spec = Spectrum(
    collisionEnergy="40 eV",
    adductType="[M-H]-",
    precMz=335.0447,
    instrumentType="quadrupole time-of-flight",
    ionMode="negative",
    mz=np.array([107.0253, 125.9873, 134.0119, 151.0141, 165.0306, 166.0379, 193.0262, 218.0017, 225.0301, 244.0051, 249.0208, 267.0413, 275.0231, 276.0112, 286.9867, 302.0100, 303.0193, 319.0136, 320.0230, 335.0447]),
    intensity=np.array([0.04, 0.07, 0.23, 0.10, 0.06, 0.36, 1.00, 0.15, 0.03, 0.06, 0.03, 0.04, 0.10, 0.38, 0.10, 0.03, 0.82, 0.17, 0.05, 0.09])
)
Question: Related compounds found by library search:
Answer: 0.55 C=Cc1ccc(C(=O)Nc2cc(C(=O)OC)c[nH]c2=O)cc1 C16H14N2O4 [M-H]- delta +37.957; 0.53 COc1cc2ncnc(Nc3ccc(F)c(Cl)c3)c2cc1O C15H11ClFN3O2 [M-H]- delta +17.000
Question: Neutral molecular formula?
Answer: C15H13ClN2O5
Question: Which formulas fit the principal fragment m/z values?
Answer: 303.0193 C14H8ClN2O4-, 193.0262 C8H5N2O4-, 166.0379 C7H6N2O3-
Question: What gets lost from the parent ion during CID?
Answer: CH4O (methanol) to 303.0193
Question: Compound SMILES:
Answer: COC(=O)c1c[nH]c(=O)c(NC(=O)c2ccc(Cl)c(OC)c2)c1
